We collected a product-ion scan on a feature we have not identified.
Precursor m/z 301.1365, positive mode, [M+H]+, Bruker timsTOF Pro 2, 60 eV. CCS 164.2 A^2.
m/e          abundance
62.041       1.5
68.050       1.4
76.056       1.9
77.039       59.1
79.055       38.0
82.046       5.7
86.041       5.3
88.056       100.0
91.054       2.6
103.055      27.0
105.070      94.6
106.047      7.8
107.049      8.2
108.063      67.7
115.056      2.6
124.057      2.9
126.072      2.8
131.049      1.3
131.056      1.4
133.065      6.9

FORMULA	C14H18F2N2O3
SMILES	O1CC(NC(=O)N(CCO)CC(F)F)Cc2ccccc21
NAME	3-(2,2-difluoroethyl)-1-(3,4-dihydro-2H-1-benzopyran-3-yl)-3-(2-hydroxyethyl)urea
